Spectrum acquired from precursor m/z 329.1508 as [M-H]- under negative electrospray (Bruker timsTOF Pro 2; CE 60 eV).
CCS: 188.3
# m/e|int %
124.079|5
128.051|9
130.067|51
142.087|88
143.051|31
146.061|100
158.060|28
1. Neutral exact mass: 330.1580
2. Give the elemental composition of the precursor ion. C18H21N2O4-
3. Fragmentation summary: 146.061 C9H8NO-; 142.087 C7H12NO2-; 130.067 C9H8N-
4. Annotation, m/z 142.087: C7H12NO2-
5. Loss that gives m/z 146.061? C9H13NO3
6. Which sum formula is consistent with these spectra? C18H22N2O4
7. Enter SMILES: O=C(CN1C(=O)CCc2ccccc21)NC1CCC(C(=O)O)CC1
